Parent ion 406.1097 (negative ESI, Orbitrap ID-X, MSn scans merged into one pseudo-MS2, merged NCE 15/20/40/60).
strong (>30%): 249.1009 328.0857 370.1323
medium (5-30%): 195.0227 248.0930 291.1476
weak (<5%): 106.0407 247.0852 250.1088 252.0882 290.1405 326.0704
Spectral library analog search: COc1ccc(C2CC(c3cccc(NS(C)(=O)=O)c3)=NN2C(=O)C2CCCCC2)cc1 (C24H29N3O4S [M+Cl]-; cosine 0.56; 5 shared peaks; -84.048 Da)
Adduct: [M+Cl]-
Possible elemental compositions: C15H19F2N5O4 (-0.6 ppm), C12H23ClF5N3O2 (+1.1 ppm), C11H26N5O5PS (+2.9 ppm), C14H26FNO7S (-3.0 ppm), C18H21N5O2S (-3.5 ppm); 38 CHNOPSFCl formulas within 5 ppm
Molecular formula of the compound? C18H21N5O2S
Tentative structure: Cc1ncc(-c2ccnc(Nc3ccc(S(C)(=O)=O)cc3)n2)n1C(C)C
